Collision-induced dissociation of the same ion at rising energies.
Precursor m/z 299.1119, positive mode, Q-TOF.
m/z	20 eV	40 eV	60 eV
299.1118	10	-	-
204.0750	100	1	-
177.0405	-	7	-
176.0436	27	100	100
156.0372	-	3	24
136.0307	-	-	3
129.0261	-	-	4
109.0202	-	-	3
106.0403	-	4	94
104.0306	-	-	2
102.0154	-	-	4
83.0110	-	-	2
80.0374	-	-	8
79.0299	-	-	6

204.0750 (C8H9F3N3+) rules the low-energy spectrum, and 176.0436 (C6H5F3N3+) rules the high-energy one.
Adduct	[M+H]+
Formula	C13H13F3N4O
Smiles	CCN(C(=O)c1ccn(CC(F)(F)F)n1)c1ccncc1
